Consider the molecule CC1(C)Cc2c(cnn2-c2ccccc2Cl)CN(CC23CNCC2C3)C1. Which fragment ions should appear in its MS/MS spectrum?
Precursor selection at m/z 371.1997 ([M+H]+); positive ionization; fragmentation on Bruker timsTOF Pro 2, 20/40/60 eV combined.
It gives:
<pre>
81.057/8 C5H7N+
94.065/21 C6H8N+
96.081/35 C6H10N+
143.073/11
170.084/38 C11H10N2+
205.053/23 C11H10ClN2+
274.111/10 C15H17ClN3+
276.125/30 C15H19ClN3+
278.128/12
369.184/13
371.200/100 C21H28ClN4+
</pre>
CCS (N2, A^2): 189.6
